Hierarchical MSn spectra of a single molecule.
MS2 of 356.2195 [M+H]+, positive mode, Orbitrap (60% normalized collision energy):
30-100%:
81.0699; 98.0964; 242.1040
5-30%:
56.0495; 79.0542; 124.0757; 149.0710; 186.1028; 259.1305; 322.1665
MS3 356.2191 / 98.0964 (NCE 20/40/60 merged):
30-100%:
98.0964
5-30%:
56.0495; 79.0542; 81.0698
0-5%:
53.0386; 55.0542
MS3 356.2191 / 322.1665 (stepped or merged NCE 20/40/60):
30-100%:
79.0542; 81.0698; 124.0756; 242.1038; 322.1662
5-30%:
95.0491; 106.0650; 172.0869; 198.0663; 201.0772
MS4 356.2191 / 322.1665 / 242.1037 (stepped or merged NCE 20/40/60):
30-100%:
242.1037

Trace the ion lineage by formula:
C18H26N7O+, minus C12H14N6O gives C6H12N+
C18H26N7O+, minus H6N2 gives C18H20N5O+, minus C6H8 gives C12H12N5O+
- What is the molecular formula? C18H25N7O
- Based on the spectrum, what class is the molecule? Organic acids and derivatives > Carboxylic acids and derivatives > Carboxylic acid derivatives
- Give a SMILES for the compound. Cc1ccc(Nc2cc(NC3CCCCC3N)nnc2C(N)=O)nc1C
